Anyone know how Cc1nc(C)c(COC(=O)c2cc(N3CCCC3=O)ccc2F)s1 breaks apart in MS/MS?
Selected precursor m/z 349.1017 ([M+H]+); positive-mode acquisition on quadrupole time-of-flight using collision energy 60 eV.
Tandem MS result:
Product m/z:
126.0379 178.0670 150.0355 85.0110 206.0618 122.0407 127.0549 130.0660 135.0483 128.0568 150.0720 109.0452 136.0561 103.0543 83.0292 148.0558 133.0466 115.0544 110.0402 124.0553
norm. int.:
100 61 50 45 40 16 14 10 9 8 7 7 7 5 5 4 4 4 4 3
assignment:
- [C10H9FNO+] [C8H5FNO+] - [C11H9FNO2+] [C7H5FN+] [C7H8FO+] - - - [C9H9FN+] [C7H6F+] [C8H7FN+] - - [C9H7FN+] - - [C6H5FN+] [C7H7FN+]
Collision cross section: 178.2
